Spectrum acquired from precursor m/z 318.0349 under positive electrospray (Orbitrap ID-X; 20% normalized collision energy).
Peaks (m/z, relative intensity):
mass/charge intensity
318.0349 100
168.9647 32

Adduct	[M+H]+
Formula	C13H12BrN5
Precursor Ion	C13H13BrN5+
Rdbe	10
Smiles	Cn1ncc2c(NCc3cccc(Br)c3)ncnc21
